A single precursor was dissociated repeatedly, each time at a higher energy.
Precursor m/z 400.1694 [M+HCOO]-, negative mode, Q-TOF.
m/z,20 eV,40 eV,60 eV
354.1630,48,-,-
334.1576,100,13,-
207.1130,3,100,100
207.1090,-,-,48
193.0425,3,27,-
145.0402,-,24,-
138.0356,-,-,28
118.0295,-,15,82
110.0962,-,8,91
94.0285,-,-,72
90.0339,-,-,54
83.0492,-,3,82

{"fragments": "354.1630 C17H22F2N3O3-, 334.1576 C17H21FN3O3-, 145.0402 C8H5N2O-, 138.0356 C7H5FNO-, 118.0295 C7H4NO-, 110.0962 C7H12N-, 94.0285 C5H4NO-, 90.0339 C6H4N-", "formula": "C17H23F2N3O3", "smiles": "c1cncc(OCC(F)F)c1CNC(=O)N1CCOC(C)(C2CC2)C1"}
